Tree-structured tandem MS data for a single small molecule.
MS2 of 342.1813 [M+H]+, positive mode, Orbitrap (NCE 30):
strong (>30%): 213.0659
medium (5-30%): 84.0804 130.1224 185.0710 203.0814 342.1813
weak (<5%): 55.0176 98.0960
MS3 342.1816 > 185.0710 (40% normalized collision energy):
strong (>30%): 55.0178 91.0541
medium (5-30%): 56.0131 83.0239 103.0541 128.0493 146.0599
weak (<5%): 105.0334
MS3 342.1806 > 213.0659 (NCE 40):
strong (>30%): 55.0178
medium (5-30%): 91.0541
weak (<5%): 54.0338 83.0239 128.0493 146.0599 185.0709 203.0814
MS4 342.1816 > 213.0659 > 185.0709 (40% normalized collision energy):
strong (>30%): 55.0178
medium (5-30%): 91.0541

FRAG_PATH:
C19H24N3O3+ -(C8H15NO2)-> C11H9N2O+
C19H24N3O3+ -(C7H15NO)-> C12H9N2O2+ -(CO)-> C11H9N2O+
{"formula": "C19H23N3O3", "smiles": "CCOC1CCCN(C(=O)Cn2cnc(-c3ccccc3)cc2=O)C1"}
